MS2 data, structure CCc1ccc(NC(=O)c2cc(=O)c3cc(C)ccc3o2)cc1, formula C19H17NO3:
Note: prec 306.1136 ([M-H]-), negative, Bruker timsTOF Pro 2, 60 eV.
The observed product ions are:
    159.045 [100%] C10H7O2-
    115.055 [39%] C9H7-
    158.038 [29%] C10H6O2-
    131.050 [15%] C9H7O-
    91.055 [8%] C7H7-
    117.034 [5%] C8H5O-
    130.044 [2%] C9H6O-
    105.034 [2%] C7H5O-
Collision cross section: 181.9
